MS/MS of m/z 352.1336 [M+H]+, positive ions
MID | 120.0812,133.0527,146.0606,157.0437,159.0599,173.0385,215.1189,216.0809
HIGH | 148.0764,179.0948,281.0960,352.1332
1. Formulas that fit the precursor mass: C8H23ClFN7O3S (+2.2 ppm), C14H15F2N7O2 (+2.3 ppm), C16H21N3O4S (+3.0 ppm), C10H21ClF3N5O3 (-6.2 ppm); 75 CHNOPSFCl formulas within 10 ppm
2. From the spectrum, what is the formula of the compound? C16H21N3O4S
3. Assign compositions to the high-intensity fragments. 179.0948 C10H13NO2+, 157.0437 C6H9N2OS+, 148.0764 C9H10NO+
4. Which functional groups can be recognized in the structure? phenol, sulfonamide, benzene ring, morpholine, imidazole
5. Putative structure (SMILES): c1cc(O)cc(C2CN(S(=O)(=O)c3cn(CC)c(C)n3)CCO2)c1
6. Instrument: Bruker timsTOF Pro 2
7. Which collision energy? stepped 20/40/60 eV
8. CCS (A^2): 175.7
